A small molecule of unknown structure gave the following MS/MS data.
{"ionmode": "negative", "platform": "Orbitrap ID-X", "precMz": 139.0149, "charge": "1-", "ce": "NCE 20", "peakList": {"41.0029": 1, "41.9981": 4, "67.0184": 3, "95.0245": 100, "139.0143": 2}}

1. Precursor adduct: [M-H]-
2. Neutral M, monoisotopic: 140.0222
3. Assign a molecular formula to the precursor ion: C5H3N2O3-
4. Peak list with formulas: 95.0245 C4H3N2O-; 41.9981 CNO-
5. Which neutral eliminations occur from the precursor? CO2 (carbon dioxide) to 95.0245
6. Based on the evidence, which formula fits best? C5H4N2O3
7. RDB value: 5
8. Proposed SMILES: O=C(O)c1ccc(=O)[nH]n1
9. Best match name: 6-hydroxypyridazine-3-carboxylic acid
